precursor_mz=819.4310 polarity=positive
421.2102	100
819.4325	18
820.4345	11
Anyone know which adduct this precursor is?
[2M+Na]+
Molecular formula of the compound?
C23H30N2O4
Annotate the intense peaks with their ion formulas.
421.2102 C23H30N2NaO4+
MS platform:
Bruker timsTOF Pro 2
CE:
20 eV
CCS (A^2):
288.2
